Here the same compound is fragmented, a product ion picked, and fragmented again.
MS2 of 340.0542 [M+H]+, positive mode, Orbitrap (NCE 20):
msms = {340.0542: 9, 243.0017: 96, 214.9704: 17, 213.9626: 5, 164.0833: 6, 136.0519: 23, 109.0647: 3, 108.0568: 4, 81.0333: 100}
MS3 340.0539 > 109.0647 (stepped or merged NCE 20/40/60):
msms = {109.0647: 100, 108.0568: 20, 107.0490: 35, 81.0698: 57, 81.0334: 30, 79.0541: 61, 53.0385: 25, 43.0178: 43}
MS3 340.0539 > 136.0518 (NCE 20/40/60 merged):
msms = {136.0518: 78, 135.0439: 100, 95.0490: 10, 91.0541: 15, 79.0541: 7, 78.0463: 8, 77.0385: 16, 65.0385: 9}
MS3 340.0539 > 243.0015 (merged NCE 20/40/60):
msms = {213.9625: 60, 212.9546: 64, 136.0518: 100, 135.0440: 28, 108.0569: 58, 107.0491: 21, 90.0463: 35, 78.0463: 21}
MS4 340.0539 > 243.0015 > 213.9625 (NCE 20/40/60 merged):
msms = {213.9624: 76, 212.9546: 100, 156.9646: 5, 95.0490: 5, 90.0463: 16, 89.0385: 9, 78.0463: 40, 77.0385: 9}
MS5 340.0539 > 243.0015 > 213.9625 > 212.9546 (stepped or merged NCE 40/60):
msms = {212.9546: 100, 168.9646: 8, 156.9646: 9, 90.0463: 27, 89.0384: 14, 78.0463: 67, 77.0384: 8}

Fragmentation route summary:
C15H19BrNO3+ -(C5H7NO)-> C10H12BrO2+ -(C2H5)-> C8H7BrO2+ -(H)-> C8H6BrO2+
What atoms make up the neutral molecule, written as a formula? C15H18BrNO3
Suggested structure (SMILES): CCOc1c(CNCc2ccco2)cc(Br)cc1OC
